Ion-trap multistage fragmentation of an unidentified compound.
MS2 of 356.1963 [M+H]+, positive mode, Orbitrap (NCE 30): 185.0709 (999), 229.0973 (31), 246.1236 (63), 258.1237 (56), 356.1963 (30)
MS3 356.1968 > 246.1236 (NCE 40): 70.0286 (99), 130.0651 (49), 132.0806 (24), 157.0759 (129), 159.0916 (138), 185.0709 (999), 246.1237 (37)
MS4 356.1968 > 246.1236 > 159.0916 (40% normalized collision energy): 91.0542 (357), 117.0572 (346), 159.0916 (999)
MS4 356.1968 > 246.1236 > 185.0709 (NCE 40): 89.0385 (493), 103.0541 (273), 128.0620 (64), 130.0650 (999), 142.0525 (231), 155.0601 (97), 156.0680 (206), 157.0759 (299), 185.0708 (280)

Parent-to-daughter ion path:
C20H26N3O3+ -(C7H10O)-> C13H16N3O2+ -(C3H5NO2)-> C10H11N2+
C20H26N3O3+ -(C7H10O)-> C13H16N3O2+ -(C2H7NO)-> C11H9N2O+
Which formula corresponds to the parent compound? C20H25N3O3
Inferred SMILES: Cc1cc(C(=O)N2CCOC3(CCOCC3)CC2)ccc1-n1cccn1
State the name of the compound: 10-[3-methyl-4-(1H-pyrazol-1-yl)benzoyl]-3,7-dioxa-10-azaspiro[5.6]dodecane
